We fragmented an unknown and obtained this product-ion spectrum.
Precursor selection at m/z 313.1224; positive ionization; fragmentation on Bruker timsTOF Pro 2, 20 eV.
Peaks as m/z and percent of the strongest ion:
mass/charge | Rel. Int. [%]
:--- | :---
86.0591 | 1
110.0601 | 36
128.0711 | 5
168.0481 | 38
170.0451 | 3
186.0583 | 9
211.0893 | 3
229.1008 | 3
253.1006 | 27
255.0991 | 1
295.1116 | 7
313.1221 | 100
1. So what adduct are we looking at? [M+H]+
2. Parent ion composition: C14H21N2O4S+
3. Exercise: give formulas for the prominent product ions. 295.1116 C14H19N2O3S+; 253.1006 C12H17N2O2S+; 168.0481 C8H10NOS+; 128.0711 C6H10NO2+; 110.0601 C6H8NO+
4. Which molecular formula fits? C14H20N2O4S
5. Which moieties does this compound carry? carboxylic acid; amide; morpholine; thiazole
6. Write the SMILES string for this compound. CC(C)Cc1nc(C(=O)N2CCOC(CC(=O)O)C2)cs1
7. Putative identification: 2-{4-[2-(2-methylpropyl)-1,3-thiazole-4-carbonyl]morpholin-2-yl}acetic acid
